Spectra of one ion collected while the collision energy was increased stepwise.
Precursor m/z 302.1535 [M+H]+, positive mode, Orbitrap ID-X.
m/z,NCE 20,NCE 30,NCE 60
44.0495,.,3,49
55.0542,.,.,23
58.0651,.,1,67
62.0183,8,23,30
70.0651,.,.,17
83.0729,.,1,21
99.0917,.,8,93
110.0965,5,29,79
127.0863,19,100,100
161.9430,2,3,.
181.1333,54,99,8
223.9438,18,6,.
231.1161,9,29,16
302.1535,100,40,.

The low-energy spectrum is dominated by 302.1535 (C13H24N3O3S+), the high-energy spectrum by 127.0863 (C6H11N2O+).
{"fragments": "231.1161 C10H19N2O2S+, 181.1333 C10H17N2O+, 127.0863 C6H11N2O+, 110.0965 C7H12N+, 99.0917 C5H11N2+, 83.0729 C5H9N+, 70.0651 C4H8N+, 62.0183 C2H6S+", "formula": "C13H23N3O3S", "name": "N-[1-(1-methyl-2-oxopyrrolidin-3-yl)piperidin-4-yl]cyclopropanesulfonamide", "smiles": "CN1CCC(N2CCC(NS(=O)(=O)C3CC3)CC2)C1=O"}
